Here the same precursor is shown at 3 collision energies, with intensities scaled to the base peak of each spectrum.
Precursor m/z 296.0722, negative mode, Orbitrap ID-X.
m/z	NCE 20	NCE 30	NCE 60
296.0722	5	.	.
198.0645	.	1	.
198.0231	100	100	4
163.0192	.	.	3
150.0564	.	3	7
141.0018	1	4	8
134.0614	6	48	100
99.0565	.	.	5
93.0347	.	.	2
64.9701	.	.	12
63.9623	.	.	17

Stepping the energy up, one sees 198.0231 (C8H8NO3S-) lose its lead to 134.0614 (C8H8NO-).
Adduct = [M-H]-
Fragments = 198.0231 C8H8NO3S-; 134.0614 C8H8NO-; 64.9701 HO2S-; 63.9623 O2S-
Formula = C12H15N3O4S
Smiles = CNC(=O)c1cccc(S(=O)(=O)N2CCNC(=O)C2)c1
